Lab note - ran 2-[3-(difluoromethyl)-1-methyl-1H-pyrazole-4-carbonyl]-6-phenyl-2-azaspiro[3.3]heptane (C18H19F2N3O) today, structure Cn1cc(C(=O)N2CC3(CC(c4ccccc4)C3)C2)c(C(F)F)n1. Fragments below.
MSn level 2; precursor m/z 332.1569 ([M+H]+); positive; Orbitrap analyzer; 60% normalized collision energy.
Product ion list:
m/z 91.0539 intensiteit 1.00 (C7H7+)
m/z 115.0540 intensiteit 0.29 (C9H7+)
m/z 120.0553 intensiteit 0.38 (C6H6N3+)
m/z 128.0618 intensiteit 0.28 (C5H7FN3+)
m/z 129.0696 intensiteit 0.73 (C10H9+)
m/z 141.0457 intensiteit 0.27 (C6H6FN2O+)
m/z 142.0776 intensiteit 0.19 (C6H9FN3+)
m/z 159.0364 intensiteit 0.21 (C6H5F2N2O+)
